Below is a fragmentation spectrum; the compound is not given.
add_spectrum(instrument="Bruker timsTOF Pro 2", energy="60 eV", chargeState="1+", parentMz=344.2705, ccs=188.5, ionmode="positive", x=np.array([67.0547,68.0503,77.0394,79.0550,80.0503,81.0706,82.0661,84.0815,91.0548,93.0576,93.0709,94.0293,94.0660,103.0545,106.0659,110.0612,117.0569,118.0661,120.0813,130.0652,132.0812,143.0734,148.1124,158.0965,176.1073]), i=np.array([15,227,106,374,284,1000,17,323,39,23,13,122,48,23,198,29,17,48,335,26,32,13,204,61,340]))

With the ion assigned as [M+H]+, the free molecule has mass 344.2705 - 1.0073 = 343.2632.
Within 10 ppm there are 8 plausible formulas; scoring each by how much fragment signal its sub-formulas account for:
C18H34FN3O2 -0.8 ppm, 64%
C21H33N3O +2.5 ppm, 100%
C14H30FN9 +7.0 ppm, 91%
m/z 110.0612 -> C6H8NO+ (from C21H33N3O); no match within C14H30FN9.
Going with C21H33N3O here - most fragments fit it, +2.5 ppm off, RDBE 7.
Product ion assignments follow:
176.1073 C11H14NO+, loss of C10H20N2
120.0813 C8H10N+, loss of C13H24N2O
84.0815 C5H10N+, loss of C16H24N2O; tetrahydropyridinium (piperidine type)
81.0706 C6H9+, loss of C15H25N3O
79.0550 C6H7+, loss of C15H27N3O
Substructure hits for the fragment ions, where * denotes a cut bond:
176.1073 *C(=O)C1CCC(n2cccc2)CC1
84.0815 *NC1CCCC1
81.0706 *C1CCC(*)CC1
79.0550 *C1CCC(*)CC1
Output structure O=C(C1CCC(n2cccc2)CC1)N1CCC(NC2CCCC2)CC1, formula C21H33N3O.
